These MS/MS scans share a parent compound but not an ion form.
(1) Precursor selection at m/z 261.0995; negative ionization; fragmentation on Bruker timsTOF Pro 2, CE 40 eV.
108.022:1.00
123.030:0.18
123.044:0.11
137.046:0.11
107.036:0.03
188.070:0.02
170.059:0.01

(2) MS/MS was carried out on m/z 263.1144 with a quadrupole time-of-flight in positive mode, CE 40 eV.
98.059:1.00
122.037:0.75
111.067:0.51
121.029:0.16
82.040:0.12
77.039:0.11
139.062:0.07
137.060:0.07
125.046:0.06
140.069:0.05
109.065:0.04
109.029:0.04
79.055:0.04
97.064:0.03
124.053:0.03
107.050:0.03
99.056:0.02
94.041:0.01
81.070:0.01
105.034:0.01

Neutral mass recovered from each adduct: 262.1068 from 261.0995 as [M-H]-; 262.1071 from 263.1144 as [M+H]+.
formula: C12H14N4O3
fragments: from the [M+H]+ precursor, 122.037 C5H4N3O+; 121.029 C7H5O2+; 111.067 C4H7N4+; 82.040 C3H4N3+; 77.039 C6H5+
smiles: COc1ccccc1OCC(=O)Nc1n[nH]c(C)n1
